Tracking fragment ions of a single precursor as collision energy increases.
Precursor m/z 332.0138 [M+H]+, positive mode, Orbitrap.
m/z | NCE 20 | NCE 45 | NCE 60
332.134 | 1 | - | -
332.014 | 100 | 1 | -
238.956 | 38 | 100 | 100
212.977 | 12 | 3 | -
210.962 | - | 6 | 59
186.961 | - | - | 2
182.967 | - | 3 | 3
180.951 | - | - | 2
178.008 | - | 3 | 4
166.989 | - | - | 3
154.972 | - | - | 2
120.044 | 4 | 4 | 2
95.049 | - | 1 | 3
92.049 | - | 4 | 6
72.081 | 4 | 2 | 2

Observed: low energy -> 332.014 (C16H11ClNO3S+) base peak; high energy -> 238.956 (C10H4ClO3S+) base peak.
Fragments	238.956 C10H4ClO3S+; 212.977 C9H6ClO2S+; 210.962 C9H4ClO2S+
Formula	C16H10ClNO3S
Smiles	O=C(Nc1ccccc1)c1sc2cc3c(cc2c1Cl)OCO3
